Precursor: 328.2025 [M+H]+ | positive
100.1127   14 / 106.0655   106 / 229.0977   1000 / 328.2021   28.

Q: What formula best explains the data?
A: C19H25N3O2
Q: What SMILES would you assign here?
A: Cc1cc(CC(=O)Nc2ccc(CN3CCCC(C)C3)cc2)no1
Q: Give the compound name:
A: 2-(5-methyl-1,2-oxazol-3-yl)-N-{4-[(3-methylpiperidin-1-yl)methyl]phenyl}acetamide
Q: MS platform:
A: Bruker timsTOF Pro 2
Q: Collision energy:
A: 20 eV
Q: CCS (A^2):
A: 191.8
